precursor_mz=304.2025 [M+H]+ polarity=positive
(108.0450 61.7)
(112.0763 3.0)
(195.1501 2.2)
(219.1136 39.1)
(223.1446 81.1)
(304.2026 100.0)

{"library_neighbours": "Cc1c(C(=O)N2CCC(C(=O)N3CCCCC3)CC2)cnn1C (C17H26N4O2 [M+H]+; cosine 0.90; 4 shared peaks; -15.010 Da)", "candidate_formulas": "C10H25N9S (-0.5 ppm), C17H25N3O2 (+1.8 ppm), C14H26FN3O3 (-2.0 ppm), C15H30NO3P (-3.7 ppm), C15H24F3N3 (+9.9 ppm); 10 CHNOPSFCl formulas within 10 ppm", "formula": "C17H25N3O2", "precursor_ion": "C17H26N3O2+", "fragments": "223.1446 C12H19N2O2+; 219.1136 C12H15N2O2+; 108.0450 C6H6NO+", "groups": "amide, piperidine", "smiles": "Cn1cccc1C(=O)N1CCC(C(=O)N2CCCCC2)CC1", "name": "1-(1-methyl-1H-pyrrole-2-carbonyl)-4-(piperidine-1-carbonyl)piperidine", "instrument": "Bruker timsTOF Pro 2", "collision_energy": "20 eV", "ccs": "172.2"}
